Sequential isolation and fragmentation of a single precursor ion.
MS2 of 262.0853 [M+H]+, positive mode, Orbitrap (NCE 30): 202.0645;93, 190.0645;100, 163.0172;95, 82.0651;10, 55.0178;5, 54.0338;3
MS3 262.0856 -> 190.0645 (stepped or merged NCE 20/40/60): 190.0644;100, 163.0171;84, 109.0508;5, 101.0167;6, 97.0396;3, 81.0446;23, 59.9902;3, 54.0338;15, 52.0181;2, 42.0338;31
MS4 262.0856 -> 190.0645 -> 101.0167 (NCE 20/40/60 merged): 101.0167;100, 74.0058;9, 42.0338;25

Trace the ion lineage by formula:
C9H16N3O4S+ -(C3H4O2)-> C6H12N3O2S+ -(C3H7NO2)-> C3H5N2S+
FORMULA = C9H15N3O4S
SMILES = CCN(CCC(=O)O)S(=O)(=O)c1cn(C)cn1
